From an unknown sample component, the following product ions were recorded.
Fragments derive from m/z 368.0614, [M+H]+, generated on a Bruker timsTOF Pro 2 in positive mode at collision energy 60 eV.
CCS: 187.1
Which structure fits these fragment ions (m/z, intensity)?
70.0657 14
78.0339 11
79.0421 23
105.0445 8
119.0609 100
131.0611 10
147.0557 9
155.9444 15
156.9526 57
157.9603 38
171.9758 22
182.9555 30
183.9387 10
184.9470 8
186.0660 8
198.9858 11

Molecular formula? C15H18BrN3O3. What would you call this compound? 3-bromo-N-[1-(oxan-4-yl)-2-oxopyrrolidin-3-yl]pyridine-4-carboxamide. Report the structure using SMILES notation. O=C(NC1CCN(C2CCOCC2)C1=O)c1ccncc1Br.
